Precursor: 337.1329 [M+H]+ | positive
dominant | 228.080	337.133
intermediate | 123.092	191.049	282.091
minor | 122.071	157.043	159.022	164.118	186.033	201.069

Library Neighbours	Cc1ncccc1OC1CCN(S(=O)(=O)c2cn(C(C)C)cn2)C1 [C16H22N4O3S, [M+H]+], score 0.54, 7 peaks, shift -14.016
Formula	C15H20N4O3S
Rdbe	8
Smiles	Cc1cc(OC2CN(S(=O)(=O)c3cn(C(C)C)cn3)C2)ccn1
Instrument	Orbitrap ID-X
Collision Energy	20% (normalized)
